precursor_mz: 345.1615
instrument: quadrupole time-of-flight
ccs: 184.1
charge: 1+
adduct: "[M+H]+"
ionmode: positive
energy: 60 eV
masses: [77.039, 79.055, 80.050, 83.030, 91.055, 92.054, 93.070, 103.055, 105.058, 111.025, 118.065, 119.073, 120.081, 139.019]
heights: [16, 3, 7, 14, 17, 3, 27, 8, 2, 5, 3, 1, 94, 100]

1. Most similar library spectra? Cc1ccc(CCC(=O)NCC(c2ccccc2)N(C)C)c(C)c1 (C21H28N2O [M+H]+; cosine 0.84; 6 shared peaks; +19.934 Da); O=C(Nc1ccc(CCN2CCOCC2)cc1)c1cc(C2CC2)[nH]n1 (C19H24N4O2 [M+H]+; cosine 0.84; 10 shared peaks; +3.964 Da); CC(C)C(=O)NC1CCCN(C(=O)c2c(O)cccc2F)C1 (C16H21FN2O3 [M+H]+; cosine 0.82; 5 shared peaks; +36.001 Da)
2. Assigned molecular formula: C19H21FN2O3
3. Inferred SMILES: Cc1ccc(CN2CCOCC2)cc1NC(=O)c1c(O)cccc1F
4. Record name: 2-fluoro-6-hydroxy-N-{2-methyl-5-[(morpholin-4-yl)methyl]phenyl}benzamide
